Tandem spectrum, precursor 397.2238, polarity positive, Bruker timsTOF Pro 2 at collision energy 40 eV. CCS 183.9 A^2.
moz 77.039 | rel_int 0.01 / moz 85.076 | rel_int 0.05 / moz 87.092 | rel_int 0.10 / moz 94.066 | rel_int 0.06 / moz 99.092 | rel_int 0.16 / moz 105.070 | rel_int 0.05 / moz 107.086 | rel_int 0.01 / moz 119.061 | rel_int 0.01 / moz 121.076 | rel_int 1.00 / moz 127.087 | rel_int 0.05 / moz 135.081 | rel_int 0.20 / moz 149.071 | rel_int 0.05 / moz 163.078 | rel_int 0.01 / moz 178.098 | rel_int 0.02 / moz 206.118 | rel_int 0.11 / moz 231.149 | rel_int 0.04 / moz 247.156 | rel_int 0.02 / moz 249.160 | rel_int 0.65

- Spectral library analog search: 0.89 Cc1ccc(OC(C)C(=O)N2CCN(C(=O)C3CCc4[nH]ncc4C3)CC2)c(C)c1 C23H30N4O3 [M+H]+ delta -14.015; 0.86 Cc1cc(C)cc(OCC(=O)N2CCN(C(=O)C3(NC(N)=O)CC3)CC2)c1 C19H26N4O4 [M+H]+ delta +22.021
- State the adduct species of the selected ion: [M+H]+
- Candidate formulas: C22H28N4O3 (+1.0 ppm), C17H31F3N4OS (-1.4 ppm), C19H29FN4O4 (-1.9 ppm), C19H29F5N2O (-8.8 ppm), C12H32N10OS2 (-9.3 ppm); 62 CHNOPSFCl formulas within 10 ppm
- Neutral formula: C22H28N4O3
- formula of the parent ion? C22H29N4O3+
- Major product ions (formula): 249.160 C14H21N2O2+; 206.118 C12H16NO2+; 135.081 C9H11O+; 121.076 C7H9N2+; 105.070 C8H9+; 99.092 C5H11N2+; 94.066 C6H8N+; 87.092 C4H11N2+
- Proposed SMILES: Cc1cc(C)cc(OCC(=O)N2CCN(C(=O)C3CCc4[nH]ncc4C3)CC2)c1
